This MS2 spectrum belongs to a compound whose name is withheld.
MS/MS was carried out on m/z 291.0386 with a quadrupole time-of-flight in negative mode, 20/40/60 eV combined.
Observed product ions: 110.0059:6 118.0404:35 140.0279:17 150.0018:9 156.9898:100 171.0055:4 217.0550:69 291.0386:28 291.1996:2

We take [M-H]-, so the intact neutral weighs 291.0386 + 1.0073 = 292.0459 Da.
The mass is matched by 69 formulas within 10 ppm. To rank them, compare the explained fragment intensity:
C9H13FN4O2S2 -1.8 ppm, 100%
C12H12N4OS2 +2.1 ppm, 100%
C10H17N2O2PS2 -3.5 ppm, 100%
C11H17ClN2OS2 -4.1 ppm, 100%
Equal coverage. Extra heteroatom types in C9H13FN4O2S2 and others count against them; C12H12N4OS2 stands (+2.1 ppm, RDBE 9).
Interpretation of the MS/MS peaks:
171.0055 C6H7N2S2-, loss of C6H4N2O
156.9898 C5H5N2S2-, loss of C7H6N2O
150.0018 C7H4NOS-, loss of C5H7N3S
110.0059 C5H4NS-, loss of C7H7N3OS
Substructures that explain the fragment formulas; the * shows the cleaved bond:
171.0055 *CSc1nnc(C2CC2)s1
156.9898 *Sc1nnc(C2CC2)s1
Taken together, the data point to c1(NC(=O)CSc2nnc(C3CC3)s2)ccncc1 (C12H12N4OS2).
Remember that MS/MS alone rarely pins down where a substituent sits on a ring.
